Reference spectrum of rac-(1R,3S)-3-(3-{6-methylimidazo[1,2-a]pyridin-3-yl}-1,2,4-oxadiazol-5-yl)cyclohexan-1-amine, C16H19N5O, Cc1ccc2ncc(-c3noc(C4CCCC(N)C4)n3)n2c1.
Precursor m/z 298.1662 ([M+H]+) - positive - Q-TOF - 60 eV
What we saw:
65.039 4 C5H5+
77.039 3
92.050 57
104.050 4
119.061 7 C7H7N2+
131.059 13 C8H7N2+
132.069 32 C8H8N2+
143.048 7
157.064 10
158.071 100
159.043 2
173.083 8 C9H9N4+
174.066 33
